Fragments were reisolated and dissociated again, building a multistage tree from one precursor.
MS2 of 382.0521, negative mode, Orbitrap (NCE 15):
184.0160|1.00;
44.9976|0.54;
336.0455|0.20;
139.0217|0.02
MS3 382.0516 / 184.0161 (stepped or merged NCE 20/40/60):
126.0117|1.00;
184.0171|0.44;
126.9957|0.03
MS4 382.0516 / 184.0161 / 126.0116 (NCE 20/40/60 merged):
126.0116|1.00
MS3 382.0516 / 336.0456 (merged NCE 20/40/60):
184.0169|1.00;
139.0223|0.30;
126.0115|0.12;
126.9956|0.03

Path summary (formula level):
C17H17ClNO5S-, minus C9H10O3S gives C8H7ClNO2-, minus C2H2O2 gives C6H5ClN-
C17H17ClNO5S-, minus CH2O2 gives C16H15ClNO3S-
Q: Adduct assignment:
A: [M+HCOO]-
Q: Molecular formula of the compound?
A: C16H16ClNO3S
Q: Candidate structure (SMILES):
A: CC(=O)c1ccc(CCNC(=O)COc2ccc(Cl)cc2)s1
